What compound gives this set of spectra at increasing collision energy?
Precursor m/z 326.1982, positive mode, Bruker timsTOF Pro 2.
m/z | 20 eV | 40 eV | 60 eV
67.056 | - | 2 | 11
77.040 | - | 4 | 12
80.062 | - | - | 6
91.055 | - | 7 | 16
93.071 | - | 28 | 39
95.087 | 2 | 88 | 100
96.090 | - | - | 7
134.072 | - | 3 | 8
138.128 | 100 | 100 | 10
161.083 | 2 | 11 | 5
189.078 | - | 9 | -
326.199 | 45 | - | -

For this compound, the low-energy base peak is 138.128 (C9H16N+) and the high-energy base peak is 95.087 (C7H11+).
Adduct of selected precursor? [M+H]+
Anyone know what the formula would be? C18H23N5O
Q: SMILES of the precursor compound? c1ncnn1-c1ccc(NC(=O)C(C)NCC2CC=CCC2)cc1
